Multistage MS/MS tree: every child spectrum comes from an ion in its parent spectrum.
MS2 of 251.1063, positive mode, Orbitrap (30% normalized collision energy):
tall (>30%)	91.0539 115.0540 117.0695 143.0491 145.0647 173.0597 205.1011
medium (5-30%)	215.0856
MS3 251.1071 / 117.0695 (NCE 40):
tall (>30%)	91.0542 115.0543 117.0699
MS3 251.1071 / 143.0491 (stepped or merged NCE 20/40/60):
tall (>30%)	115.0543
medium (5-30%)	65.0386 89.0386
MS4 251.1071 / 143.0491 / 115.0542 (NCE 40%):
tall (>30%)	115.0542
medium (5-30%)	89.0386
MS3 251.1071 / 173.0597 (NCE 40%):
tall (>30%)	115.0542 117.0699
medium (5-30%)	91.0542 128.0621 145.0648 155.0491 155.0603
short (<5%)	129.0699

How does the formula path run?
C17H15O2+, minus C8H6O2 gives C9H9+
C17H15O2+, minus C7H8O gives C10H7O+, minus CO gives C9H7+
C17H15O2+, minus C6H6 gives C11H9O2+
What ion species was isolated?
[M+H]+
From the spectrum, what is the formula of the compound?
C17H14O2
Putative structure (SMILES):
O=C1OCC(c2ccccc2)=C1Cc1ccccc1
Which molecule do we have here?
Ralfuranone L
